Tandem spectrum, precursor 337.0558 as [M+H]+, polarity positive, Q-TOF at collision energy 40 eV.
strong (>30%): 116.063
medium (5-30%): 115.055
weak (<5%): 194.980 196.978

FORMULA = C15H17BrN2O2
SMILES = c1ccc(Br)cc1C1(C(=O)N2CCC(C(N)=O)C2)CC1
